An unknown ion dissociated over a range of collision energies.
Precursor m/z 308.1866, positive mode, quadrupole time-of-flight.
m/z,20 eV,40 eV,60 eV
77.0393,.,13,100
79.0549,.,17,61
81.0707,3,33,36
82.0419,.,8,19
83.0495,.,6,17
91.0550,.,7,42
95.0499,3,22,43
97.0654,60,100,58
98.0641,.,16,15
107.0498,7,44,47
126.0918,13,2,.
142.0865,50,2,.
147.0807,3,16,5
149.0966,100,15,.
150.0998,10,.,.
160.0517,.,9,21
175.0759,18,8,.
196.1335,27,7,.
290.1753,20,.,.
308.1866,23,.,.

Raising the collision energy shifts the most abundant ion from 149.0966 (C10H13O+) to 77.0393 (C6H5+).
Precursor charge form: [M+H]+
Major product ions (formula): 290.1753 C17H24NO3+; 196.1335 C11H18NO2+; 175.0759 C11H11O2+; 160.0517 C10H8O2+; 149.0966 C10H13O+; 147.0807 C10H11O+; 142.0865 C7H12NO2+; 126.0918 C7H12NO+
Chemical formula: C17H25NO4
Top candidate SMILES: CC(C)(O)C(Oc1ccccc1)C(=O)NCC1CCCOC1
What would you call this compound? 3-hydroxy-3-methyl-N-[(oxan-3-yl)methyl]-2-phenoxybutanamide
